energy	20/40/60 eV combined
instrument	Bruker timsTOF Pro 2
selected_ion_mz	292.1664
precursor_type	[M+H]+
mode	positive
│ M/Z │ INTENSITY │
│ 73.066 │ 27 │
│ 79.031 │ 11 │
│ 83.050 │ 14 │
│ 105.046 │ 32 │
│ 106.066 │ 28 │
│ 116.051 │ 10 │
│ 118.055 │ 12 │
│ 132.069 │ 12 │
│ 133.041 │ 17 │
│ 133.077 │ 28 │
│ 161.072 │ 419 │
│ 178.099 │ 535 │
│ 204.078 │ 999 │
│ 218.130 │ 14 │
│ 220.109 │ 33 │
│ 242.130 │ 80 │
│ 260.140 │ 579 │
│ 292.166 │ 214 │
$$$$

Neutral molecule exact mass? 291.1583
PRECURSOR_FORMULA: C15H22N3O3+
For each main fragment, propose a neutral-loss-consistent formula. 260.140 C14H18N3O2+, 242.130 C14H16N3O+, 204.078 C10H10N3O2+, 178.099 C9H12N3O+, 161.072 C9H9N2O+
Looking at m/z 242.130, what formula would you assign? C14H16N3O+
Neutral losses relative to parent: CH4O (methanol) to 260.140
What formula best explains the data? C15H21N3O3
Count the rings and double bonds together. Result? 7
What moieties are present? amide, lactam, methoxy, pyridine
Write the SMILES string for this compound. O(C)C(C)(C)CC(=O)Nc1ccc(N2CCCC2=O)cn1
